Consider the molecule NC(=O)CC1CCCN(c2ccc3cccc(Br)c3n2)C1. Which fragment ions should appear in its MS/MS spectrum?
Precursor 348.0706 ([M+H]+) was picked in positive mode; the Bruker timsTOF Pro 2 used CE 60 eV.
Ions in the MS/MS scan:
205.960 999 C9H5BrN+
234.987 393 C10H8BrN2+
222.986 215 C9H8BrN2+
246.988 162 C11H8BrN2+
127.042 153 C9H5N+
275.018 135 C13H12BrN2+
261.003 133 C12H10BrN2+
